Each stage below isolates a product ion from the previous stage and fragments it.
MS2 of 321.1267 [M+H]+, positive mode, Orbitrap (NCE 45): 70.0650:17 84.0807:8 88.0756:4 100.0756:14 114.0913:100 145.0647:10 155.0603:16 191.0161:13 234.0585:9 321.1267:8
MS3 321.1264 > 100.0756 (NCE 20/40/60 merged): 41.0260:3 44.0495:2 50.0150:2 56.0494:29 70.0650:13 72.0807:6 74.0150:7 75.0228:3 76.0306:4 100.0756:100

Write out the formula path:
C16H21N2O3S+ -(C11H11NO2S)-> C5H10NO+
- Predicted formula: C16H20N2O3S
- Canonical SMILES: O=S(=O)(NCCN1CCOCC1)c1ccc2ccccc2c1
